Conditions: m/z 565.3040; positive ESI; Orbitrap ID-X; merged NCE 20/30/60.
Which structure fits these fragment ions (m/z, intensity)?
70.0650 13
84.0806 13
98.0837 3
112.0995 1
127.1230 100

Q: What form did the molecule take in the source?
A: [M+H]+
Q: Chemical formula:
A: C32H36N8O2
Q: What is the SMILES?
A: Cc1cccc(Cn2nc(C3CC3)c3c(NC(=O)c4cnc5cc(OCCN6CCN(C)CC6)ccn45)cccc32)n1
